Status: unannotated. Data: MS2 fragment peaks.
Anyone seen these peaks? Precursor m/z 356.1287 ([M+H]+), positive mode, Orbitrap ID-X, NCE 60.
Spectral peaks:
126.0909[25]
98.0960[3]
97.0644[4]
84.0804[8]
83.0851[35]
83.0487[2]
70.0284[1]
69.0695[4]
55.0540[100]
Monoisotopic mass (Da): 355.1218
Which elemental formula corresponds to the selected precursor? C17H24Cl2N3O+
Label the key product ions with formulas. 126.0909 C7H12NO+; 97.0644 C6H9O+; 84.0804 C5H10N+; 83.0851 C6H11+; 69.0695 C5H9+; 55.0540 C4H7+
Which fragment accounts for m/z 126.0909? C7H12NO+
For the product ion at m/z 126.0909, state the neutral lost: C10H12Cl2N2
Any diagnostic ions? 84.0804 = tetrahydropyridinium (piperidine type)
Formula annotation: C17H23Cl2N3O
What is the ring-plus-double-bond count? 7
Annotated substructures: aniline nitrogen, urea, benzene ring, piperidine, piperazine, aryl chloride
Proposed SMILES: CC1CCN(C(=O)N2CCN(c3cc(Cl)ccc3Cl)CC2)CC1
State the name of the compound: 4-(2,5-dichlorophenyl)piperazinyl 4-methylpiperidyl ketone
